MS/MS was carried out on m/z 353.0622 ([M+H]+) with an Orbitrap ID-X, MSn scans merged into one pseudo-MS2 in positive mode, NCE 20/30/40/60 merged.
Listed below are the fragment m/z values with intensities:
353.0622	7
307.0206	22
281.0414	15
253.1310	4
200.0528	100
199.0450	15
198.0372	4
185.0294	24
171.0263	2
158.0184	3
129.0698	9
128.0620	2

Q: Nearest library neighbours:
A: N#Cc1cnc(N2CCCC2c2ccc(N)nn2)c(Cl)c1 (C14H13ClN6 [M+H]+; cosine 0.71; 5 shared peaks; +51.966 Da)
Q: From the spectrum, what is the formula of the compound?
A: C15H16N2O4S2
Q: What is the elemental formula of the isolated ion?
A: C15H17N2O4S2+
Q: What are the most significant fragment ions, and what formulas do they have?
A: 307.0206 C13H11N2O3S2+, 281.0414 C12H13N2O2S2+, 200.0528 C12H10NS+
Q: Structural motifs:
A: sulfonamide; carbamate; benzene ring; pyridine
Q: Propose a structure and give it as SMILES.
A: CCOC(=O)NS(=O)(=O)c1cnccc1Sc1cccc(C)c1
